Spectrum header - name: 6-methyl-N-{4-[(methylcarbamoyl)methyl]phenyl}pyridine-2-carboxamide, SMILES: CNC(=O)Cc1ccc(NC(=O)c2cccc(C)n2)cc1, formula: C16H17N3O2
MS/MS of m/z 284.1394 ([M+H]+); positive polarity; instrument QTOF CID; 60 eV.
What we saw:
m/z=65.0395 | int=13; m/z=77.0396 | int=9 | annotation=C6H5+; m/z=79.0550 | int=3 | annotation=C6H7+; m/z=89.0394 | int=7 | annotation=C7H5+; m/z=90.0467 | int=5 | annotation=C7H6+; m/z=91.0549 | int=6 | annotation=C7H7+; m/z=92.0502 | int=100 | annotation=C6H6N+; m/z=106.0658 | int=23 | annotation=C7H8N+
Collision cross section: 166.9
